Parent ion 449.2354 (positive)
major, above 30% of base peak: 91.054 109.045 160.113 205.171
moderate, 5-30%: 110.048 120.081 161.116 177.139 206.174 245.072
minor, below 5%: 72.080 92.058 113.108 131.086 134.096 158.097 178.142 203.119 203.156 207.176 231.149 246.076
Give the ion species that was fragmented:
[M+H]+
Determine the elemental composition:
C26H29FN4O2
Major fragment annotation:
177.139 C11H17N2+, 109.045 C7H6F+, 91.054 C7H7+
What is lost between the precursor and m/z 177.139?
C15H13FN2O2
Please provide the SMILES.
CCN(C(=O)Nc1cccn(Cc2ccc(F)cc2)c1=O)C1CCN(Cc2ccccc2)C1
Which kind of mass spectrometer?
Bruker timsTOF Pro 2
CE:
40 eV
Collision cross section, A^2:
215.9
